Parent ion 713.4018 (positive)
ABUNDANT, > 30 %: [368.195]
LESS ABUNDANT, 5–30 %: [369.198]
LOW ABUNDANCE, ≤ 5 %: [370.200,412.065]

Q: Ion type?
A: [2M+Na]+
Q: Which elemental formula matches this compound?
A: C19H27N3O3
Q: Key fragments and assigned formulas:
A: 368.195 C19H27N3NaO3+
Q: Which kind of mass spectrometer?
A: Bruker timsTOF Pro 2
Q: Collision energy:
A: 40 eV
Q: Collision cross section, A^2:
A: 251.8
